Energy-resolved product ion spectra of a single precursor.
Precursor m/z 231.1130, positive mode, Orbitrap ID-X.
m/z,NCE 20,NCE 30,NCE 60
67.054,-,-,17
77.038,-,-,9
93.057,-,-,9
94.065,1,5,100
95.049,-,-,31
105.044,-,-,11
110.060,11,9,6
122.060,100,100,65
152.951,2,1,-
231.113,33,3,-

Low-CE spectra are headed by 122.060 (C7H8NO+); high-CE spectra are headed by 94.065 (C6H8N+).
Q: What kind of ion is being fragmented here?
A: [M+H]+
Q: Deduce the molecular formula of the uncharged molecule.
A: C13H14N2O2
Q: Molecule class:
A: Benzene and substituted derivatives / Diphenylmethanes
Q: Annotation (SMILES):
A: Nc1ccc(O)c(Cc2cc(N)ccc2O)c1
Q: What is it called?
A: 2,2'-Methylenebis(4-aminophenol)
